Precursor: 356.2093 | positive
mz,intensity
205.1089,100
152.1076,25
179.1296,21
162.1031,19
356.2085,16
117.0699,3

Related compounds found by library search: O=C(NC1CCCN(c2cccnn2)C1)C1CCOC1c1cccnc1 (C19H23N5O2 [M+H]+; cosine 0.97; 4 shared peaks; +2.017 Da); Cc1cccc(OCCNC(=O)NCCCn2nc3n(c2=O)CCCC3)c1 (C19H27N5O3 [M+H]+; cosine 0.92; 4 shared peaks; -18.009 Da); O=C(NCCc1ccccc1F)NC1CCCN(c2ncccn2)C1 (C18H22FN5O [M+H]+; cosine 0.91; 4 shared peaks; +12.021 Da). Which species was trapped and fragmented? [M+H]+. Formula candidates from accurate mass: C10H27FN9O2P (+3.1 ppm), C19H25N5O2 (+3.4 ppm), C15H31ClFN3O3 (-5.0 ppm), C13H30FN5O3S (-9.3 ppm); 31 CHNOPSFCl formulas within 10 ppm. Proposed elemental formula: C19H25N5O2. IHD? 10. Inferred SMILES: O=C(NC(CO)Cc1ccccc1)NC1CCCN(c2ncccn2)C1. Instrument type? Bruker timsTOF Pro 2. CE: 20 eV. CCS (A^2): 180.9.
